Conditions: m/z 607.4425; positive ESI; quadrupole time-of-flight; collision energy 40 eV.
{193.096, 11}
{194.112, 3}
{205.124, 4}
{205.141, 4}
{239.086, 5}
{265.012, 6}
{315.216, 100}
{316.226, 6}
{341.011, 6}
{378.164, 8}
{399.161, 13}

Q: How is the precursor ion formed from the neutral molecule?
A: [2M+Na]+
Q: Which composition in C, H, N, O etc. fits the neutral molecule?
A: C16H28N4O
Q: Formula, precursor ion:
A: C32H56N8NaO2+
Q: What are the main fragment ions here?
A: 315.216 C16H28N4NaO+
Q: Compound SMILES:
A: Cc1nn(C)c(C)c1CC(C)NC(=O)NC1CCCC1C
